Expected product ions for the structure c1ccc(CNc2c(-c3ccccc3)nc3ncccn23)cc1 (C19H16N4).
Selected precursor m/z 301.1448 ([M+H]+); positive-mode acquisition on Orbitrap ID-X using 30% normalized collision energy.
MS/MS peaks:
strong (>30%): 184.0869 210.0901
medium (5-30%): 274.1344 301.1451
weak (<5%): 91.0538
